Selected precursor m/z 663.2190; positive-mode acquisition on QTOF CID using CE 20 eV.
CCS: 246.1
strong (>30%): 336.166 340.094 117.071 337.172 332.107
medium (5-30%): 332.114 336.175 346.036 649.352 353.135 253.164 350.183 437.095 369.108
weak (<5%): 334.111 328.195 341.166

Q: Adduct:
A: [2M+H]+
Q: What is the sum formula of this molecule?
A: C18H18FNO2S
Q: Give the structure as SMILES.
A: CC(C(=O)Nc1ccccc1F)S(=O)CC=Cc1ccccc1
